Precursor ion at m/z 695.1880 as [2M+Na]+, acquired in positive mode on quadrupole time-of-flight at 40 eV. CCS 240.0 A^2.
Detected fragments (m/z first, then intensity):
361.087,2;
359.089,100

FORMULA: C15H17ClN4O3
PRECURSOR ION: C30H34Cl2N8NaO6+
